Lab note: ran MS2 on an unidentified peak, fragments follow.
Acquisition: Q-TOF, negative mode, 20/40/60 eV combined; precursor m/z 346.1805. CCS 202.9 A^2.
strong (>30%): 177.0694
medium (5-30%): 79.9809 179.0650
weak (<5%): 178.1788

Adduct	[M-H]-
Formula	C15H29N3O4S
Smiles	COC1(CNC(=O)N2CCC(CS(N)(=O)=O)CC2)CCCCC1
Name	N-[(1-methoxycyclohexyl)methyl]-4-(sulfamoylmethyl)piperidine-1-carboxamide
